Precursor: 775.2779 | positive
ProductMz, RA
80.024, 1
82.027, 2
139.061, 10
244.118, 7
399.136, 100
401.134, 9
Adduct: [2M+Na]+
Formula: C19H24N2O4S
Precursor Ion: C38H48N4NaO8S2+
Smiles: Cc1ccc(S(=O)(=O)N(CCC(=O)NCC(C)O)c2ccccc2)cc1
Name: N-(2-hydroxypropyl)-3-(N-phenyl-4-methylbenzenesulfonamido)propanamide
Instrument: Bruker timsTOF Pro 2
Collision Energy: 20/40/60 eV combined
Ccs: 273.7
